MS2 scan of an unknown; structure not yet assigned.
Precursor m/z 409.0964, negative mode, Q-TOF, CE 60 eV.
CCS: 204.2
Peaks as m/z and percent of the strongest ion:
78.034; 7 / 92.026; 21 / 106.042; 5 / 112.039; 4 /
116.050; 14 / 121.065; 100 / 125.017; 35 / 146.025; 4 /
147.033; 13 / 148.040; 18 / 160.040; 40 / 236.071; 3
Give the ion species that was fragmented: [M-H]-. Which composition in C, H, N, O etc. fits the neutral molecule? C22H19ClN2O4. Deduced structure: O=C(NC(Cc1ccccc1Cl)C(=O)O)c1cccc(OCc2cccnc2)c1.
